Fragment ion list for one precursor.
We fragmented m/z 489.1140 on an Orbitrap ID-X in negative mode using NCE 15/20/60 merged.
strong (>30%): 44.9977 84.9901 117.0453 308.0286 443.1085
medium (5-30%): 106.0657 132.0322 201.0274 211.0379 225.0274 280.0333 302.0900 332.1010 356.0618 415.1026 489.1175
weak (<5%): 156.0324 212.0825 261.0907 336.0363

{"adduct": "[M+HCOO]-", "formula": "C20H15F3N6O3", "smiles": "CN(C(=O)Cn1cnc2c(nnn2-c2ccc(OC(F)(F)F)cc2)c1=O)c1ccccc1"}
